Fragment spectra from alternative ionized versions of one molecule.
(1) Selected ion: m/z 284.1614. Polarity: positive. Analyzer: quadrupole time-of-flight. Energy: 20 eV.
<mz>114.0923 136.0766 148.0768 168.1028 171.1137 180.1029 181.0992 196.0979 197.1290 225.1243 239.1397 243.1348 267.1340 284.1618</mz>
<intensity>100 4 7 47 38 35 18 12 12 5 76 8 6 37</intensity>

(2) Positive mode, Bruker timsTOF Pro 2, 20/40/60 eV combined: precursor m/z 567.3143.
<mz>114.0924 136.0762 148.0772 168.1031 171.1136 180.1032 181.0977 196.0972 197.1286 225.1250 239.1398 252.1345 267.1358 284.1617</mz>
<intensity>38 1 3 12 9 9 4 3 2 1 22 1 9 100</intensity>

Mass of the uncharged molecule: 283.1541 from 284.1614 as [M+H]+; 283.1535 from 567.3143 as [2M+H]+.
Give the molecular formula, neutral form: C13H21N3O4. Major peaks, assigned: from the [M+H]+ precursor, 239.1397 C12H19N2O3+; 180.1029 C10H14NO2+; 171.1137 C8H15N2O2+; 168.1028 C9H14NO2+; 114.0923 C6H12NO+. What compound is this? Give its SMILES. COCC1(C(N)=O)CCCN1C(=O)C1CN(C(C)=O)C1.
